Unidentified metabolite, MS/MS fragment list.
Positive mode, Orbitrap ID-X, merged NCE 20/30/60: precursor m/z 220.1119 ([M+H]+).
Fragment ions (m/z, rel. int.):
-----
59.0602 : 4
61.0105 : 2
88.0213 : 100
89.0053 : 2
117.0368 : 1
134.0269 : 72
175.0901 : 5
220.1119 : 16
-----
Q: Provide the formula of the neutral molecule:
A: C8H17N3O2S
Q: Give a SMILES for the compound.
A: CC(N)=NCCSCCC(N)C(=O)O
Q: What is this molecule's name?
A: (2S)-2-amino-4-[2-(ethanimidoylamino)ethylsulfanyl]butanoic acid
